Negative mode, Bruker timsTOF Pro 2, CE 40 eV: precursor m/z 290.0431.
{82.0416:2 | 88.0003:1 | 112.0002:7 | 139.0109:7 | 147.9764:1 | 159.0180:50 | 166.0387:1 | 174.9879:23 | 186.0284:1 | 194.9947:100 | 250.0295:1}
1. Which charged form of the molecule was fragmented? [M-H]-
2. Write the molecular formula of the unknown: C10H9ClF3N5
3. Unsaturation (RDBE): 7
4. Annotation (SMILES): [nH]1cc(CCNc2ncc(C(F)(F)F)cc2Cl)nn1
